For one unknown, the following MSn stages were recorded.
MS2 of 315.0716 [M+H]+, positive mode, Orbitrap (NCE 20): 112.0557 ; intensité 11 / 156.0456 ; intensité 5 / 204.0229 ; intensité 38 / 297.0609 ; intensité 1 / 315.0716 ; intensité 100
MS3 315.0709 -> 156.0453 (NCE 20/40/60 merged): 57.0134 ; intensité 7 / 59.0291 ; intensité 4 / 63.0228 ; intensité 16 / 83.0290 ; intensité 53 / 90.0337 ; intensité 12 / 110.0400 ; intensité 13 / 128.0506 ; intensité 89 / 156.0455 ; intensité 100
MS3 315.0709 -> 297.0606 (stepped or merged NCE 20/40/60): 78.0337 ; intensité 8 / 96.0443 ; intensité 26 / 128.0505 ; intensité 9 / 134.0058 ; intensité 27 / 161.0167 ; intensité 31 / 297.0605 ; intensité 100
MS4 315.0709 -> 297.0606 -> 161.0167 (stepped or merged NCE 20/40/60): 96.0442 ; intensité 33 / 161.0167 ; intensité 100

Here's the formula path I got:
C15H12FN4OS+ -(H2O)-> C15H10FN4S+ -(C7H5FN2)-> C8H5N2S+
Elemental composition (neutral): C15H11FN4OS
Identify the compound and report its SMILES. n1c(-c2ccccn2)csc1NC(=O)c1ncc(C)cc1F
